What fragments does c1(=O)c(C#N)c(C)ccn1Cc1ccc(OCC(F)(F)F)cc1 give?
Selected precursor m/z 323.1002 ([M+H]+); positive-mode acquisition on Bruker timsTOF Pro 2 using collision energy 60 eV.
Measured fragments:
strong (>30%): 78.048 107.050 189.053 [C9H8F3O+]
medium (5-30%): 77.039 83.010 [C2H2F3+] 106.042
weak (<5%): 91.055 169.046 [C9H7F2O+]
CCS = 195.8
